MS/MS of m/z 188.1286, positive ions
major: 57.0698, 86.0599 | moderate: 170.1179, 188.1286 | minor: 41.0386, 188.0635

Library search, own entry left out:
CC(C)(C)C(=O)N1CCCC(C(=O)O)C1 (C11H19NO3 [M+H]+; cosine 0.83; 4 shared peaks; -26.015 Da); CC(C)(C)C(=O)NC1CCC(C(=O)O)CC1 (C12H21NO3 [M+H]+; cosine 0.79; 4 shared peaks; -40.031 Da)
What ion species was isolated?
[M+H]+
Molecular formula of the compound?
C9H17NO3
Report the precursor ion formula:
C9H18NO3+
Which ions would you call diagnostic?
57.0698 = butyl cation
Deduced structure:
CC(C)(C)C(=O)NCCCC(=O)O
So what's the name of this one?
Pivagabine
Instrument:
Orbitrap ID-X
CE:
15% (normalized)
